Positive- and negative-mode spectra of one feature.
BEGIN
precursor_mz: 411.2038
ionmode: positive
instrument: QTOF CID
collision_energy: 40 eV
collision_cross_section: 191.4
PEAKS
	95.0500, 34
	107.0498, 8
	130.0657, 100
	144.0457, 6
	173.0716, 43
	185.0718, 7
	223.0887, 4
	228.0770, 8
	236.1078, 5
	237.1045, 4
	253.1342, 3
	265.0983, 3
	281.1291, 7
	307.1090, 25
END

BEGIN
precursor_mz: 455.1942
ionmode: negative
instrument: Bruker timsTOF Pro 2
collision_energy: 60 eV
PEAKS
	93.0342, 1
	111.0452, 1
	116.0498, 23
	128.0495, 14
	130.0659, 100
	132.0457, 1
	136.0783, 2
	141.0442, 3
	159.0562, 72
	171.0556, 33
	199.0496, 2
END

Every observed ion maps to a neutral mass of 410.1965 from 411.2038 as [M+H]+, 410.1960 from 455.1942 as [M+HCOO]-.
1. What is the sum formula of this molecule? C22H26N4O4
2. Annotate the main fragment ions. from the [M+H]+ precursor, 307.1090 C18H15N2O3+, 228.0770 C12H10N3O2+, 173.0716 C10H9N2O+, 130.0657 C9H8N+, 95.0500 C6H7O+
3. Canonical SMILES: c1(C(CNC(=O)Cn2cc(C(N)=O)c3ccccc32)N2CCOCC2)ccc(C)o1
